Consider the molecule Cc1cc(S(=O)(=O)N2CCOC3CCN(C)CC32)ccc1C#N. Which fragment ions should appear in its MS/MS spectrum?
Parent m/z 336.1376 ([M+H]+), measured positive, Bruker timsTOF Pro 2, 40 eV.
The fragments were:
major (>30%) at m/z 83.0732 [C5H9N+],96.0815 [C6H10N+],116.0501 [C8H6N+],125.1079 [C7H13N2+],137.1080 [C8H13N2+],155.1183 [C8H15N2O+],180.0121 [C8H6NO2S+],223.0542 [C10H11N2O2S+],336.1388 [C16H22N3O3S+].
moderate (5-30%) at m/z 82.0658 [C5H8N+],84.0808 [C5H10N+],94.0657 [C6H8N+],98.0604 [C5H8NO+],98.0971 [C6H12N+],111.0920 [C6H11N2+],112.0763 [C6H10NO+],113.0839 [C6H11NO+],144.0563,156.1260 [C8H16N2O+],253.0651 [C11H13N2O3S+].
